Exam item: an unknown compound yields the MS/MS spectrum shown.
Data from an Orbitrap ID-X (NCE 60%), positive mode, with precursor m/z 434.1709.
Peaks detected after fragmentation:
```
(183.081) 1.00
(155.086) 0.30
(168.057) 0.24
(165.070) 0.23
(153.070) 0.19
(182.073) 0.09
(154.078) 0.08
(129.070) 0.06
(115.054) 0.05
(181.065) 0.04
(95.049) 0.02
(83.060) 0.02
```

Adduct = [M+H]+
Fragments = 183.081 C13H11O+, 182.073 C13H10O+, 168.057 C12H8O+, 165.070 C13H9+, 155.086 C12H11+, 154.078 C12H10+, 153.070 C12H9+, 129.070 C10H9+
Formula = C24H23N3O5
Groups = tertiary amine, nitro, carbamate, benzene ring, piperazine
Smiles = O=C(Oc1ccc([N+](=O)[O-])cc1)N1CCN(Cc2cccc(Oc3ccccc3)c2)CC1
